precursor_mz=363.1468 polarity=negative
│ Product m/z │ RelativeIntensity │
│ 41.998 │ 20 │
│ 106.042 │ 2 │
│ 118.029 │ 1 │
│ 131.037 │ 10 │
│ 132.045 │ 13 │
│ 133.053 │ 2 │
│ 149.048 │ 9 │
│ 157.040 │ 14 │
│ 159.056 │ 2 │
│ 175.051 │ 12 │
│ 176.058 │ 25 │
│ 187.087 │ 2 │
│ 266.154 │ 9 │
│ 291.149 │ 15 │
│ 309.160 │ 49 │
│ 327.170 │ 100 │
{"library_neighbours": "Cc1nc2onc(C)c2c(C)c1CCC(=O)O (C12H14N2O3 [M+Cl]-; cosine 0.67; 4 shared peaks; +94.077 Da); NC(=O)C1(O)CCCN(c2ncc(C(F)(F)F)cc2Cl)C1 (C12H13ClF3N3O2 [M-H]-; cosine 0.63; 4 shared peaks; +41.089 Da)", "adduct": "[M+Cl]-", "candidate_formulas": "C11H28N4O5S (-2.0 ppm), C12H29FN4OS2 (+2.2 ppm), C12H29N2O6P (+3.3 ppm), C19H24N2O3 (-3.9 ppm), C11H26ClFN6O2 (-4.8 ppm); 19 CHNOPSFCl formulas within 5 ppm", "formula": "C19H24N2O3", "class": "Benzoic acids and derivatives", "name": "labetalol", "smiles": "CC(CCc1ccccc1)NCC(O)c1ccc(O)c(C(N)=O)c1", "instrument": "Orbitrap ID-X, MSn scans merged into one pseudo-MS2", "collision_energy": "merged NCE 15/20/40/60"}
